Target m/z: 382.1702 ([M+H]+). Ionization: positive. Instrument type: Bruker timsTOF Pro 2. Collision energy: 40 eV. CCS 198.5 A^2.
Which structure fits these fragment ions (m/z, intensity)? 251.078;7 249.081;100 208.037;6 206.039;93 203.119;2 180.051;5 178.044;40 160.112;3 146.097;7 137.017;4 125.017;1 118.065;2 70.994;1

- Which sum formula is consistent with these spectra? C20H23N5OS
- Structure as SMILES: N(CCN1c2ccccc2CC1C)C(=O)c1sc(-c2cnn(C)c2)nc1C
